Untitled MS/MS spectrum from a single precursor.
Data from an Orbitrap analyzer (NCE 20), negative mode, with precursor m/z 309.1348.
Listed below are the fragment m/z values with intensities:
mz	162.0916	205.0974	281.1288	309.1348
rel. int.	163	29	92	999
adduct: [M-H]-
formula: C17H18N4O2
smiles: CCCC(=O)Nc1ccc(C(=O)NN=Cc2cccnc2)cc1
